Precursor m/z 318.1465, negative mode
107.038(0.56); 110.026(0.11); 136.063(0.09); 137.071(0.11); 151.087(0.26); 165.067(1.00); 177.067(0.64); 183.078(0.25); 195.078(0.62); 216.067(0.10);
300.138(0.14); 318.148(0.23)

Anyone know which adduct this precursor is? [M-H]-
What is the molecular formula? C16H21N3O4
Structure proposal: C1C(=O)N(c2ccccc2OC)CC1C(=O)NC(C)(C)C(N)=O
MS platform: Bruker timsTOF Pro 2
CE: stepped 20/40/60 eV
Collision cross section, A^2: 179.4
